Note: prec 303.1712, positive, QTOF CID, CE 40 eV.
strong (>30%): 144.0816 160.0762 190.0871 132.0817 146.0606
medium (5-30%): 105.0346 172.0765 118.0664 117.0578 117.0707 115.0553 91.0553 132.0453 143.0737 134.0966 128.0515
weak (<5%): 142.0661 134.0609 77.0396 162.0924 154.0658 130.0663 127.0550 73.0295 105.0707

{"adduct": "[M+H]+", "formula": "C17H22N2O3", "smiles": "O=C(c1ccccc1N1CCOCC1)N1CC(O)C2(CC2)C1"}
